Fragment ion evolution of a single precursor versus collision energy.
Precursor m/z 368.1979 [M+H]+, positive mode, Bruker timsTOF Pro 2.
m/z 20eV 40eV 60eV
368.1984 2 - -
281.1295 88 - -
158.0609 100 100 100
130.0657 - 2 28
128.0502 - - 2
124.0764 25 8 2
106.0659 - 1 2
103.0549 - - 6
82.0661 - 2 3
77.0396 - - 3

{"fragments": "281.1295 C17H17N2O2+, 158.0609 C10H8NO+, 130.0657 C9H8N+, 124.0764 C7H10NO+", "formula": "C21H25N3O3", "smiles": "c1cc(C(CNC(=O)c2c(C)[nH]c3ccccc23)N2CCOCC2)oc1C"}
